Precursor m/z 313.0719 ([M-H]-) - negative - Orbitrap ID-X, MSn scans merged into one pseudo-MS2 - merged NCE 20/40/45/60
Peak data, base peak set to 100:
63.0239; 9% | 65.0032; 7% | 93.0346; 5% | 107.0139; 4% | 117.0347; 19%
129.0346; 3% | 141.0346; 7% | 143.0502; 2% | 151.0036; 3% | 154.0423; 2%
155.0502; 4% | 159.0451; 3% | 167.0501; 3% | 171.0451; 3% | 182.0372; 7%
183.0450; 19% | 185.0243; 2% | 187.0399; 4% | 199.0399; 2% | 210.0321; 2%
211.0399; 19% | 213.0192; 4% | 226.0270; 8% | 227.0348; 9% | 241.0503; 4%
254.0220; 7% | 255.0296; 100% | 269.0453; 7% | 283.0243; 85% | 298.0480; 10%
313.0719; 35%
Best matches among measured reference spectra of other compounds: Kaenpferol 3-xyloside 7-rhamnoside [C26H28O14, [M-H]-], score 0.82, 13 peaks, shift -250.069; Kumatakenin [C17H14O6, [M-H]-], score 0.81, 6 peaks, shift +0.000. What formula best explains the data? C17H14O6. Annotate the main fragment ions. 298.0480 C16H10O6-, 283.0243 C15H7O6-, 255.0296 C14H7O5-. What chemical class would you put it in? Phenylpropanoids and polyketides > Flavonoids. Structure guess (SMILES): COc1ccc(-c2oc3cc(O)cc(O)c3c(=O)c2OC)cc1. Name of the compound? Ermanin. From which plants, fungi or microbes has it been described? Tanacetum microphyllum, Agnorhiza bolanderi, among others.
